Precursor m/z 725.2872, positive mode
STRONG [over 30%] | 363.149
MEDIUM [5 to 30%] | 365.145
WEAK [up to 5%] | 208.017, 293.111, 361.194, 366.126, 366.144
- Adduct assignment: [2M+H]+
- What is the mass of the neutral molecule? 362.1413
- What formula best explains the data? C17H22N4O3S
- MS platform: Bruker timsTOF Pro 2
- Energy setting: 20 eV
- CCS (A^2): 272.2
